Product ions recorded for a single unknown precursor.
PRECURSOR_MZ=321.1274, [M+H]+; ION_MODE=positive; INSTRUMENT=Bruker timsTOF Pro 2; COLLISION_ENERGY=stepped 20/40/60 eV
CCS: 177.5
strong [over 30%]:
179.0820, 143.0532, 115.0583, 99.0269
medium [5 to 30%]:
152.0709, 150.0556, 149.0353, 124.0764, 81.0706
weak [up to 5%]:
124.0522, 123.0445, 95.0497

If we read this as [M+H]+, the neutral should be 321.1274 - 1.0073 = 320.1201 Da.
Elemental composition C16H20N2O3S (+2.1 ppm, RDBE 8), picked from 55 formulas within 10 ppm.
Peak-by-peak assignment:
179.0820 C9H11N2O2+, loss of C7H10OS
124.0522 C7H8O2+, loss of C9H13N2OS
115.0583 C6H11S+, loss of C10H10N2O3
99.0269 C5H7S+, loss of C11H14N2O3
81.0706 C6H9+, loss of C10H12N2O3S
Fragments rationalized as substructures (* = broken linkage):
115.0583 *CC1CCSCC1
99.0269 *C1CCSCC1
Output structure COc1ccc(-c2noc(CC3CCSCC3)n2)c(OC)c1, formula C16H20N2O3S.
